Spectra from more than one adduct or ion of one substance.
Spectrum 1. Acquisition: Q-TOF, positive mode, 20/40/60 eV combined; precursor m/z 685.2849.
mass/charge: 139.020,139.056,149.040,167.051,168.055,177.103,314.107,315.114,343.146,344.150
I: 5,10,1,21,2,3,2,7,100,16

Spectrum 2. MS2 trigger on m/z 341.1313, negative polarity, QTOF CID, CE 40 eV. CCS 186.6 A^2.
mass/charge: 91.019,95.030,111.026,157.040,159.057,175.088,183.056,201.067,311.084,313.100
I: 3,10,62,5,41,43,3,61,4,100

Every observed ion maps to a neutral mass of 342.1388 from 685.2849 as [2M+H]+, 342.1386 from 341.1313 as [M-H]-.
{"formula": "C19H19FN2O3", "fragments": "from the [M-H]- precursor, 313.100 C17H14FN2O3-, 201.067 C11H9N2O2-, 175.088 C10H11N2O-, 159.057 C9H7N2O-, 111.026 C6H4FO-", "name": "2-ethoxy-3-fluoro-N-(2-oxo-2,3,4,5-tetrahydro-1H-1-benzazepin-7-yl)benzamide", "smiles": "CCOc1c(F)cccc1C(=O)Nc1ccc2c(c1)CCCC(=O)N2"}
